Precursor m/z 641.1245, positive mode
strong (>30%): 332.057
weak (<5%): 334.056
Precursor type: [2M+Na]+
Write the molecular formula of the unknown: C14H15NO5S
Note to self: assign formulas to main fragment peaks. 332.057 C14H15NNaO5S+
Instrument: Bruker timsTOF Pro 2
Which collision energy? 20 eV
Collision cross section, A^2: 241.3
